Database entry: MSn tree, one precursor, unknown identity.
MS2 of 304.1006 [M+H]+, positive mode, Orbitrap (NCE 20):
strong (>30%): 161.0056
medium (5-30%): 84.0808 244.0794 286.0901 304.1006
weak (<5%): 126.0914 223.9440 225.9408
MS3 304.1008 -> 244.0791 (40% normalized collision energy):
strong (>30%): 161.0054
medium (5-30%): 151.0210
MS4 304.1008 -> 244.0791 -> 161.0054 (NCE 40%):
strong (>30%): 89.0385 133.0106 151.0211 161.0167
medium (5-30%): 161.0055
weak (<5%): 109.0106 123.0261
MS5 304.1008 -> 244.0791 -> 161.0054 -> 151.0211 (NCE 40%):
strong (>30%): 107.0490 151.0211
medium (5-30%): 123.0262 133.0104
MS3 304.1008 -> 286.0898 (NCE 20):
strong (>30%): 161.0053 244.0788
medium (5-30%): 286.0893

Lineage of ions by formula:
C16H18NO3S+ -(C2H4O2)-> C14H14NOS+ -(C5H9N)-> C9H5OS+
C16H18NO3S+ -(H2O)-> C16H16NO2S+
Formula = C16H17NO3S
Smiles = c1ccc2ccsc2c1C(=O)N1CCCCC1CC(=O)O
